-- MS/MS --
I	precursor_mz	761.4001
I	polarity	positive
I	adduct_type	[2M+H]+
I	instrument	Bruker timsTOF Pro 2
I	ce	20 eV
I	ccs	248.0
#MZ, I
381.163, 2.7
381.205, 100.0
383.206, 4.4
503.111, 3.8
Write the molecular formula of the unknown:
C20H24N6O2
